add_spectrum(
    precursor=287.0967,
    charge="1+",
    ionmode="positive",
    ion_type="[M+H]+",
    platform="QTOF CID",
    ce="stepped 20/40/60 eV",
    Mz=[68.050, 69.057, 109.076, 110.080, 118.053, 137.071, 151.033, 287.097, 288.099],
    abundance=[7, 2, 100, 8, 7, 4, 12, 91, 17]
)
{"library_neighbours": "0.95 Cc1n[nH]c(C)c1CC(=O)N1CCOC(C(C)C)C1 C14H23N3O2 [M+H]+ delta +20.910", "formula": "C14H14N4OS", "smiles": "Cc1n[nH]c(C)c1CC(=O)Nc1ccc2sncc2c1"}
